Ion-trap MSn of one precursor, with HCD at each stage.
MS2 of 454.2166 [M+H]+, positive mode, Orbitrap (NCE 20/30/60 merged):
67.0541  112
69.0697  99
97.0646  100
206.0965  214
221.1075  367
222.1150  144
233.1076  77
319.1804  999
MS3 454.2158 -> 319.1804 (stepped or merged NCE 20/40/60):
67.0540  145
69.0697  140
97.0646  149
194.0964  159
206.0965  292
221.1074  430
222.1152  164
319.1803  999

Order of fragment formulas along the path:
C25H32N3O3S+ -(C4H9NO2S)-> C21H23N2O+
Which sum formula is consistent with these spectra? C25H31N3O3S
Give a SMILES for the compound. O=S1(=O)CCN(Cc2cc(NCC3CCOCC3)c3[nH]c(-c4ccccc4)cc3c2)CC1
